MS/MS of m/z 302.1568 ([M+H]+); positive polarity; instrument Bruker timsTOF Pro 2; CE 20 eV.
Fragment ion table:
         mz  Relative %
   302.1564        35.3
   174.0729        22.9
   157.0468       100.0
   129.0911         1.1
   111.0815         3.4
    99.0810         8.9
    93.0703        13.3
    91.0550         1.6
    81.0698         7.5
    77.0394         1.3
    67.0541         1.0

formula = C15H21F2NO3
groups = alcohol; secondary amine; benzene ring
smiles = OCCC1(NCc2ccc(OC(F)F)cc2)CCOCC1
